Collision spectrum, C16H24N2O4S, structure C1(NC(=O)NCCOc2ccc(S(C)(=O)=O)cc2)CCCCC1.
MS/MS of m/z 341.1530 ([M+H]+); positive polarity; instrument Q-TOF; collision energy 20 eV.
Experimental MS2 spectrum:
100.1129 <86>
169.1343 <23>
216.0694 <999>
242.0494 <120>
259.0754 <193>
341.1543 <219>
